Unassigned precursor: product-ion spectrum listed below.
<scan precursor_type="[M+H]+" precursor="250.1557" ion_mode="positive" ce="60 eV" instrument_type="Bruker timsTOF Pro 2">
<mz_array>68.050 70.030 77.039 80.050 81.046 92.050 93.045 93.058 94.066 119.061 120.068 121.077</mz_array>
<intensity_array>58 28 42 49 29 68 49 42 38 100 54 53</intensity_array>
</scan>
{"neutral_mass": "249.1477", "precursor_ion": "C13H20N3O2+", "fragments": "121.077 C7H9N2+, 120.068 C7H8N2+, 119.061 C7H7N2+, 92.050 C6H6N+, 68.050 C4H6N+", "formula": "C13H19N3O2", "rdbe": "6", "groups": "amide, methoxy, pyrimidine", "smiles": "COCC(CC)NC(=O)c1cnc(C2CC2)nc1", "name": "2-cyclopropyl-N-(1-methoxybutan-2-yl)pyrimidine-5-carboxamide"}
